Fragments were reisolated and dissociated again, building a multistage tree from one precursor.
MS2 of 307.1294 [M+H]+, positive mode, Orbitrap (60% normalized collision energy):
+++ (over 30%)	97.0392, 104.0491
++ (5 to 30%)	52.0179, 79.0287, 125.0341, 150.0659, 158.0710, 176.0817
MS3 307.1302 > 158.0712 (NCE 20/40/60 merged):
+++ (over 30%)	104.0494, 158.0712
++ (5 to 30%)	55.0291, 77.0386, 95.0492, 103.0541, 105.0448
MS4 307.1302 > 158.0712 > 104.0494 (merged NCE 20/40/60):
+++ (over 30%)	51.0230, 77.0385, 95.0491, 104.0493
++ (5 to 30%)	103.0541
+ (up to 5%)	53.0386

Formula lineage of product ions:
C16H15N6O+ -(C7H7N3O)-> C9H8N3+ -(C2H2N2)-> C7H6N+
1. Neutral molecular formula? C16H14N6O
2. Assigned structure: O=C(c1cnccn1)N1CCn2c(nnc2-c2ccccc2)C1
3. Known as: [3-PHENYL-5,6-DIHYDRO[1,2,4]TRIAZOLO[4,3-A]PYRAZIN-7(8H)-YL](2-PYRAZINYL)METHANONE
